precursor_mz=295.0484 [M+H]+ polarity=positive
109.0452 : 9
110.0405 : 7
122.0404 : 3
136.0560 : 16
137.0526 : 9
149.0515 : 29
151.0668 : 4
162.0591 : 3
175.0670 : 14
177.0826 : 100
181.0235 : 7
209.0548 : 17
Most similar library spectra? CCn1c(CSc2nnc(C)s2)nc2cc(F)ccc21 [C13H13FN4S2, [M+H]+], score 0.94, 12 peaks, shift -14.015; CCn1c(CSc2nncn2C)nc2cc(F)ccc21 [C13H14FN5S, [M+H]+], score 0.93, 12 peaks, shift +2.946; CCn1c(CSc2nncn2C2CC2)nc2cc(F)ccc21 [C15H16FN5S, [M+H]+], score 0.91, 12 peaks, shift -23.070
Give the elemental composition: C12H11FN4S2
Which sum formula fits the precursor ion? C12H12FN4S2+
MS2 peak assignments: 209.0548 C10H10FN2S+; 177.0826 C10H10FN2+; 149.0515 C8H6FN2+
Identify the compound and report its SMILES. CCn1c(CSc2nncs2)nc2cc(F)ccc21
Putative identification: 1-ethyl-5-fluoro-2-[(1,3,4-thiadiazol-2-ylsulfanyl)methyl]-1H-1,3-benzodiazole
Instrument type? Bruker timsTOF Pro 2
Which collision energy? 40 eV
Collision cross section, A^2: 161.6
